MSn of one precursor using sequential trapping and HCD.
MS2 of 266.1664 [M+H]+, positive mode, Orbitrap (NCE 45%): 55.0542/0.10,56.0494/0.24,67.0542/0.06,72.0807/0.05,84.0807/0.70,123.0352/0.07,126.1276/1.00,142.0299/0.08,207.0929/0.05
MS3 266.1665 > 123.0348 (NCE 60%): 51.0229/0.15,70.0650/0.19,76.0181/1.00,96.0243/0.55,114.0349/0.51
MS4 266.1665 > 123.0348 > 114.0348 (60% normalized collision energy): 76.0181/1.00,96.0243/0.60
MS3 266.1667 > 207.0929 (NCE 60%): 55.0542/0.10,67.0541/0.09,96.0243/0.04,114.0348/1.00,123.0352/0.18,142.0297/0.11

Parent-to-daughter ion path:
C14H21FN3O+ -(C8H17NO)-> C6H4FN2+
C14H21FN3O+ -(C3H9N)-> C11H12FN2O+
Formula: C14H20FN3O
Smiles: CC(C)N1CCC(NC(=O)c2ccc(F)cn2)CC1
